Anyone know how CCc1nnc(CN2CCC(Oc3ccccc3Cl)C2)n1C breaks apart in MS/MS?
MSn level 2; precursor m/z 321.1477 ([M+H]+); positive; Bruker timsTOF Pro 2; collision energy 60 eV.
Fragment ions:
Ion m/z, I(rel) [%], assignment
68.050, 6, C4H6N+
77.039, 7, C6H5+
80.050, 4, C5H6N+
82.066, 100, C5H8N+
83.074, 96, C5H9N+
97.064, 5, 
112.087, 20, C5H10N3+
125.016, 44, C7H6Cl+
141.011, 5, C7H6ClO+
146.073, 4, 
153.011, 4, C8H6ClO+
210.069, 16, C11H13ClNO+
